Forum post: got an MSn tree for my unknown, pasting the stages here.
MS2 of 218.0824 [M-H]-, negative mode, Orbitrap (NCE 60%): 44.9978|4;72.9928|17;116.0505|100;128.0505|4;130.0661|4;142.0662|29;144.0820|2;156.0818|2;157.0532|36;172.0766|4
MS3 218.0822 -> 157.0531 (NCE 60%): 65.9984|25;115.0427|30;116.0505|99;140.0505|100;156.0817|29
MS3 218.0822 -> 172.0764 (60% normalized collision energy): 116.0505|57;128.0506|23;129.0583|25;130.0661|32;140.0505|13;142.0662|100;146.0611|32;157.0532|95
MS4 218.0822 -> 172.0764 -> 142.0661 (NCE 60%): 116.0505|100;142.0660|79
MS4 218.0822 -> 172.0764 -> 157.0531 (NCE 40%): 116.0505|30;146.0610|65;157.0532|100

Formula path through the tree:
C12H12NO3- -(C2H5O2)-> C10H7NO-
C12H12NO3- -(CH2O2)-> C11H10NO- -(CH2O)-> C10H8N-
C12H12NO3- -(CH2O2)-> C11H10NO- -(CH3)-> C10H7NO-
1. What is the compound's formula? C12H13NO3
2. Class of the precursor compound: Indoles
3. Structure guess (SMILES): CC(c1c[nH]c2ccccc12)C(O)C(=O)O
